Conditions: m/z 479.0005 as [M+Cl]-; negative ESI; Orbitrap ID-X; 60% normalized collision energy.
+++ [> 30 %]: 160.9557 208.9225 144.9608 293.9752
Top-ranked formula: C18H18Cl2N2O5S
Formula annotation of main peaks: 293.9752 C10H10Cl2NO3S-
Which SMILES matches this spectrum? S(=O)(=O)(c1cc(C(=O)Nc2ccc(OC)cc2)c(Cl)cc1Cl)N1CCOCC1
